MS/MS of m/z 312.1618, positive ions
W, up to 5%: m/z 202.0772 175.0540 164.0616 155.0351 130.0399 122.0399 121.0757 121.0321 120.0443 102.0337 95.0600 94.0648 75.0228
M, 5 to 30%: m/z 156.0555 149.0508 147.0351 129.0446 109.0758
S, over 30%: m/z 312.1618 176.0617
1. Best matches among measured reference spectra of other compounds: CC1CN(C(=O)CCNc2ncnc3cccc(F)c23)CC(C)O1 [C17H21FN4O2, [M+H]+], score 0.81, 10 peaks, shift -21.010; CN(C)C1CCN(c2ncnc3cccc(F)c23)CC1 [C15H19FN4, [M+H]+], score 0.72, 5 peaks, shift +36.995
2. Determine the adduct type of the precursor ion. [M+H]+
3. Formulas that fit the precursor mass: C9H19F6N5 (+0.2 ppm), C13H23F2NO5 (+0.3 ppm), C17H18FN5 (-0.3 ppm), C9H22FN7O2S (+1.8 ppm), C14H19F2N5O (-4.0 ppm); 12 CHNOPSFCl formulas within 5 ppm
4. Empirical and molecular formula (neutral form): C17H18FN5
5. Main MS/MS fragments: 176.0617 C9H7FN3+; 156.0555 C9H6N3+; 149.0508 C8H6FN2+
6. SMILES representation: Cc1[nH]ncc1C1CCN(c2ncnc3c(F)cccc23)CC1
7. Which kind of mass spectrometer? Orbitrap ID-X, MSn scans merged into one pseudo-MS2
8. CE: NCE 20/40/60 merged
